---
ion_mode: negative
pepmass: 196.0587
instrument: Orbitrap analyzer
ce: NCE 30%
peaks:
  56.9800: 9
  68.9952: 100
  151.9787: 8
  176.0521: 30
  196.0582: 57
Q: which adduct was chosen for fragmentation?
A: [M-H]-
Q: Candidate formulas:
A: C5H15N3OS2 (+1.6 ppm), C7H10F3NO2 (-2.0 ppm), C10H9F2NO (+3.8 ppm)
Q: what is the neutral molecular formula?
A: C7H10F3NO2
Q: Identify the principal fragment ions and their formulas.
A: 176.0521 C7H8F2NO2-, 68.9952 CF3-
Q: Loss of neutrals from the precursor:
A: FH (hydrogen fluoride) to 176.0521
Q: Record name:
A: 1-(2,2,2-trifluoroethyl)pyrrolidine-3-carboxylic acid
Q: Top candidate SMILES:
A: O=C(O)C1CCN(CC(F)(F)F)C1
